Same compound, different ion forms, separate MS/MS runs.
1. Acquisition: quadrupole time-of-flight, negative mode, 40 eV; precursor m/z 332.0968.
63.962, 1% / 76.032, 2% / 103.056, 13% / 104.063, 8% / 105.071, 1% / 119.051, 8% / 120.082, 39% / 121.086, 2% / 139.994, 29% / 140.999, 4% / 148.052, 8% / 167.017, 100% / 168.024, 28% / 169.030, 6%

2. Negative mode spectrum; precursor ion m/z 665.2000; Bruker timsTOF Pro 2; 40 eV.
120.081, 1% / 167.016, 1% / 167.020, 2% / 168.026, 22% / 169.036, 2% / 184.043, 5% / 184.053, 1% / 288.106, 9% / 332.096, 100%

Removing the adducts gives 333.1041 from 332.0968 as [M-H]-, 333.1036 from 665.2000 as [2M-H]-.
MolecularFormula: C17H19NO4S
Q: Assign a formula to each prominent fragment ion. from the [M-H]- precursor, 168.024 C8H8O2S-, 167.017 C8H7O2S-, 139.994 C6H4O2S-, 120.082 C8H10N-, 103.056 C8H7-
In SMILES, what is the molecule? c1cc(S(=O)(=O)N(C)c2cccc(C)c2)ccc1CCC(=O)O
